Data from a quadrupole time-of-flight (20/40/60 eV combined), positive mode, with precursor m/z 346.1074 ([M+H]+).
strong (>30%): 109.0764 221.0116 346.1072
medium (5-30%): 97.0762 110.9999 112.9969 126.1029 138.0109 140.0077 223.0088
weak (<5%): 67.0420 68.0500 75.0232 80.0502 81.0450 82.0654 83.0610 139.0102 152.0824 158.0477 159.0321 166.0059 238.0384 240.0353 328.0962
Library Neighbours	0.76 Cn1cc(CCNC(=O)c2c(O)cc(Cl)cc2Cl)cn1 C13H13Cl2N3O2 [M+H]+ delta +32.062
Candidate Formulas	C16H16ClN5O2 (+2.5 ppm), C14H20FN3O2S2 (+5.9 ppm), C17H19N3OS2 (+9.2 ppm); 79 CHNOPSFCl formulas within 10 ppm
Formula	C16H16ClN5O2
Fragments	328.0962 C16H15ClN5O+, 238.0384 C10H9ClN3O2+, 221.0116 C10H6ClN2O2+, 126.1029 C6H12N3+, 110.9999 C6H4Cl+, 109.0764 C6H9N2+, 97.0762 C5H9N2+
Rdbe	11
Smiles	c1(Cl)ccc(-n2cc(O)c(C(=O)NCCc3ccnn3C)n2)cc1
